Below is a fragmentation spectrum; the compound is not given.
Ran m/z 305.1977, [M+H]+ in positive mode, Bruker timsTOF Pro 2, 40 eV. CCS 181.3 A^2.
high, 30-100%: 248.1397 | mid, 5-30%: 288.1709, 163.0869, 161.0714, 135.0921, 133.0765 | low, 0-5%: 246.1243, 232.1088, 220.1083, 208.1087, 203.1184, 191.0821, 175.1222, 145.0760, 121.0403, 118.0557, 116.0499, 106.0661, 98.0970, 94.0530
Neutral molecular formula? C16H24N4O2
Please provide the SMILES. CC1CN(c2cc(C(=O)N3CCOCC3)ccn2)CC(C)N1
